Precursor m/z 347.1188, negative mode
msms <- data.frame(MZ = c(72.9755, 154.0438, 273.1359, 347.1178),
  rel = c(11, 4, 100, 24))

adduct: [M-H]-
formula: C16H20N4O3S
fragments: 154.0438 C6H8N3S-; 72.9755 C2HOS-
smiles: c1c(C)nc(SCC(=O)NCc2ccc(OC)c(OC)c2)nc1N
instrument: Bruker timsTOF Pro 2
collision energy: 20 eV
ccs: 177.3
